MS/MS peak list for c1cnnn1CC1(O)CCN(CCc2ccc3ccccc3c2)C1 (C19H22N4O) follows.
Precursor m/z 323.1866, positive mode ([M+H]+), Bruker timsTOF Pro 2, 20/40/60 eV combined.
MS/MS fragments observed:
155.0866 999 C12H11+
323.1869 883 C19H23N4O+
153.0707 290 C12H9+
154.0784 183 C12H10+
181.1097 153 C8H13N4O+
127.0552 110 C10H7+
129.0706 100 C10H9+
96.0814 100 C6H10N+
115.0550 94
128.0627 94 C10H8+
254.1547 83 C17H20NO+
153.1029 77
236.1445 74 C17H18N+
112.0765 58 C6H10NO+
